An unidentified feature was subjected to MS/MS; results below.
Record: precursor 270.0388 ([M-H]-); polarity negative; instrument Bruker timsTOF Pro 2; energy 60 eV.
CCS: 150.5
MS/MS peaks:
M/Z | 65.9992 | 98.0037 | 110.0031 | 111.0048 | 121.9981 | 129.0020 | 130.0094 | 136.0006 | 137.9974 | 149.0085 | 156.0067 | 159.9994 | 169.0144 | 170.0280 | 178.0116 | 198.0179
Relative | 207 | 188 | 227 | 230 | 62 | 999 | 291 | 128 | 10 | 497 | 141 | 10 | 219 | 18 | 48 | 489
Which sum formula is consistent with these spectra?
C12H8F3NO3
Assigned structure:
O=C(OCC)c1c[nH]c2c(F)c(F)c(F)cc2c1=O
